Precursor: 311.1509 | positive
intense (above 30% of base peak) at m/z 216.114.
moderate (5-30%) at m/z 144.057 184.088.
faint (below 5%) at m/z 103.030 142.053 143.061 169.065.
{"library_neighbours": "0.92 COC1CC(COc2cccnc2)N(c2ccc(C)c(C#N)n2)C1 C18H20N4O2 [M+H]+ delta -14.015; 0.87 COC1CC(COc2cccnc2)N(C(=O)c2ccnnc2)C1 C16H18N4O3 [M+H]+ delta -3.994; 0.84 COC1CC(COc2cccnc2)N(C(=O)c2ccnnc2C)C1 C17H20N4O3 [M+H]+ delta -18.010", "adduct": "[M+H]+", "formula": "C17H18N4O2", "groups": "methoxy; nitrile; pyridine; pyrrolidine", "smiles": "COC1CC(COc2cccnc2)N(c2cccc(C#N)n2)C1", "instrument": "Bruker timsTOF Pro 2", "collision_energy": "stepped 20/40/60 eV", "ccs": "168.5"}
